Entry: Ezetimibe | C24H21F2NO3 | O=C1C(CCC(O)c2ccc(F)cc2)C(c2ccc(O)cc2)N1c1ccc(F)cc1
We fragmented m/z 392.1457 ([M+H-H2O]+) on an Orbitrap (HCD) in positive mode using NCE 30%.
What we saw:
big peaks (>30%): 133.0646 [C9H9O+],135.0602 [C9H8F+],161.0596 [C10H9O2+]
mid-size peaks (5-30%): 107.0489 [C7H7O+],147.0439 [C9H7O2+],201.0709 [C13H10FO+]
small peaks (<5%): 105.0696 [C8H9+],214.0663 [C13H9FNO+],244.0931,286.1043 [C17H14F2NO+],364.1503 [C23H20F2NO+],392.1455 [C24H20F2NO2+]
